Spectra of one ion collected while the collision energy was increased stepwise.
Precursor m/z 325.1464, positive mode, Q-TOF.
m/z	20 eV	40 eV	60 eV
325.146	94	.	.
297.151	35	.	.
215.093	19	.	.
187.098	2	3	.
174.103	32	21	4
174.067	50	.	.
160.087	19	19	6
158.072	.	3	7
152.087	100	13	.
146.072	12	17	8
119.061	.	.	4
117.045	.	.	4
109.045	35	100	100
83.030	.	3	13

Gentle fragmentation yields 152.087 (C9H11FN+) as the main ion, while stronger fragmentation makes 109.045 (C7H6F+) the main ion.
Give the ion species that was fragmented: [M+H]+
Formula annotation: C18H17FN4O
What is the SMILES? Cc1ccnc(N2CCN(Cc3cccc(F)c3)C(=O)C2)c1C#N
